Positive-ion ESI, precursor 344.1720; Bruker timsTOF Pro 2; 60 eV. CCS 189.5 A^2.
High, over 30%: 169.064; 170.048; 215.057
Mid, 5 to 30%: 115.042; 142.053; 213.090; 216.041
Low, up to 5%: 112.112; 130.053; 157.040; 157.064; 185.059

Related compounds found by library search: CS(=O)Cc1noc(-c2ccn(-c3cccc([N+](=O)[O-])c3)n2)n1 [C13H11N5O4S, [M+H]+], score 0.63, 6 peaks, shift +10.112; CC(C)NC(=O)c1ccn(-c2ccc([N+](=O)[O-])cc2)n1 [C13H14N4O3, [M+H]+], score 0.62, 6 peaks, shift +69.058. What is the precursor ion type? [M+H]+. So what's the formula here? C17H21N5O3. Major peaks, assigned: 216.041 C10H6N3O3+; 215.057 C10H7N4O2+; 157.040 C9H5N2O+; 142.053 C9H6N2+; 112.112 C7H14N+. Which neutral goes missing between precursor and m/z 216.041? C7H16N2. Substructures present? amide; tertiary amine; nitro; benzene ring; piperidine; pyrazole. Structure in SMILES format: O=C(NCCN1CCCCC1)c1ccn(-c2ccc([N+](=O)[O-])cc2)n1. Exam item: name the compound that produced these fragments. 1-(4-nitrophenyl)-N-[2-(piperidin-1-yl)ethyl]-1H-pyrazole-3-carboxamide.
